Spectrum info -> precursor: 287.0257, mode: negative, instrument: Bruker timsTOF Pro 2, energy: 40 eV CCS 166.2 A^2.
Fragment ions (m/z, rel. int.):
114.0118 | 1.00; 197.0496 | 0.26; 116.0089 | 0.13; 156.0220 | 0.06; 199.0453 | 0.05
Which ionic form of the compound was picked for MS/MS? [M-H]-
What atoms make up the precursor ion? C11H12ClN2O3S-
Assign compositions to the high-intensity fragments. 197.0496 C9H10ClN2O-; 114.0118 C5H5ClN-
So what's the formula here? C11H13ClN2O3S
How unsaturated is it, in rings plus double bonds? 6
Please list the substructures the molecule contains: carboxylic acid, amide, thioether, aryl chloride
Which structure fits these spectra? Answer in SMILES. Cn1cc(Cl)cc1C(=O)NC1(C(=O)O)CCSC1
